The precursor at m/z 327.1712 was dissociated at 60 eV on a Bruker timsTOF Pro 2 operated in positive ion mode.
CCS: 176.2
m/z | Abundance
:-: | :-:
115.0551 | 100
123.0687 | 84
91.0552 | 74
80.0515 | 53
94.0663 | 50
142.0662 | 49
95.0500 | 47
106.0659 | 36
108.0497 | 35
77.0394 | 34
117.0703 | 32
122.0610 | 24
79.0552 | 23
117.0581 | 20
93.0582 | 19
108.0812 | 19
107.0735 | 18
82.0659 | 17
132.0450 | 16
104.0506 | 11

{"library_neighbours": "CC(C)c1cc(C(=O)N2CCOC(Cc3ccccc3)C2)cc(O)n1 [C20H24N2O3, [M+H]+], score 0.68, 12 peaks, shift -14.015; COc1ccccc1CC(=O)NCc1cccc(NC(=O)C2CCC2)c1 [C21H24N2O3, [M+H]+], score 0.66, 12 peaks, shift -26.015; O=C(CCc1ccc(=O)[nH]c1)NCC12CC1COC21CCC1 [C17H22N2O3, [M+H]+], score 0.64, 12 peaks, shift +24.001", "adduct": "[M+H]+", "candidate_formulas": "C19H22N2O3 (+2.7 ppm), C9H20F6N6 (-4.4 ppm), C10H27N6O2PS (-4.5 ppm), C11H26N4O5S (+4.7 ppm); 40 CHNOPSFCl formulas within 10 ppm", "formula": "C19H22N2O3", "fragments": "142.0662 C10H8N+; 123.0687 C7H9NO+; 115.0551 C9H7+; 94.0663 C6H8N+; 91.0552 C7H7+", "diagnostic_ions": "91.0552 = benzyl/tropylium, 77.0394 = phenyl", "smiles": "Cc1ccc(C2CN(C(=O)NCC3Cc4ccccc43)CCO2)o1", "name": "N-({bicyclo[4.2.0]octa-1,3,5-trien-7-yl}methyl)-2-(5-methylfuran-2-yl)morpholine-4-carboxamide"}
